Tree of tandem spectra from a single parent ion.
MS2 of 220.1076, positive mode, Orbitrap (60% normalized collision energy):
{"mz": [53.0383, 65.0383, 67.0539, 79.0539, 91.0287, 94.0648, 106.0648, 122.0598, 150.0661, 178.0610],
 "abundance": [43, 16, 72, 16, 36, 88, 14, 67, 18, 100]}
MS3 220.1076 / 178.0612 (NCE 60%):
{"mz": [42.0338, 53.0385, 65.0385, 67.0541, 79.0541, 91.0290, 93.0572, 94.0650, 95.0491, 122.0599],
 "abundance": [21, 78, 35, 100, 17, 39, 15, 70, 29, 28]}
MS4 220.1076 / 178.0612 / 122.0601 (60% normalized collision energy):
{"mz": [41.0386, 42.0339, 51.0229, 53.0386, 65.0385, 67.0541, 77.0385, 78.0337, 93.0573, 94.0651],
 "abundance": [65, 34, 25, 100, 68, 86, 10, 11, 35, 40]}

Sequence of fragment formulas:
C11H14N3O2+, minus C3H6 gives C8H8N3O2+, minus CN2O gives C7H8NO+
adduct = [M+H]+
formula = C11H13N3O2
smiles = Cc1cc(C(=O)O)c2cnn(C(C)C)c2n1
